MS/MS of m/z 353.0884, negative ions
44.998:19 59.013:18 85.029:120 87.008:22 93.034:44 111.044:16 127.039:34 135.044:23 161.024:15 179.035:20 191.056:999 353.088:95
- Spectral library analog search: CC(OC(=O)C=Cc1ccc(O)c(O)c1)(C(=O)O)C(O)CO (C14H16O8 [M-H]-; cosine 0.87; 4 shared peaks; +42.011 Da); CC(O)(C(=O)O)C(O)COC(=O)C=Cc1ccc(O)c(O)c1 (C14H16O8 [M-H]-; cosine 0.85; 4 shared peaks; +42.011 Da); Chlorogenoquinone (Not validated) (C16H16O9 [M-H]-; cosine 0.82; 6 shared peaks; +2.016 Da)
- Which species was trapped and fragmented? [M-H]-
- Exact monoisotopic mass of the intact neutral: 354.0951
- Anyone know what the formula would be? C16H18O9
- Parent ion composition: C16H17O9-
- What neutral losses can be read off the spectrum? C9H6O3 (a caffeoyl unit) to 191.056
- Determine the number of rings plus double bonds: 8
- Where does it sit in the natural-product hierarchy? Shikimates and Phenylpropanoids; Phenylpropanoids (C6-C3)
- Best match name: 1-Caffeoylquinic acid
- Translate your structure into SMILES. O=C(C=Cc1ccc(O)c(O)c1)OC1(C(=O)O)CC(O)C(O)C(O)C1
- Source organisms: Morus alba, Cynara cardunculus, Xanthium strumarium
- Instrument: Orbitrap ID-X
- Energy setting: NCE 15/20/60 merged
